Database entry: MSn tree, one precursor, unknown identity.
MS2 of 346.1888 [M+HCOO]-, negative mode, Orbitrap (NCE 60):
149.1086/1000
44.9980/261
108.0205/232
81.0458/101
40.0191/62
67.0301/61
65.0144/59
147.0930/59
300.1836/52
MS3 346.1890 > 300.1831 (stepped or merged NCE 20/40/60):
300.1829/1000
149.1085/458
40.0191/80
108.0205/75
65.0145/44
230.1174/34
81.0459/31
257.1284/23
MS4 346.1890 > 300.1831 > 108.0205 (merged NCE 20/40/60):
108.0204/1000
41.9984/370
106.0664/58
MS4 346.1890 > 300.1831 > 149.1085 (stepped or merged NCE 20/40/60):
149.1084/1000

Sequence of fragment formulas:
C17H24N5O3- -(CH2O2)-> C16H22N5O- -(C12H20N2)-> C4H2N3O-
C17H24N5O3- -(CH2O2)-> C16H22N5O- -(C7H9N3O)-> C9H13N2-
Anyone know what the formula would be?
C16H23N5O
Structure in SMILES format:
CC(C)n1cc(NC(=O)c2cc(C3CCCCC3)[nH]n2)cn1
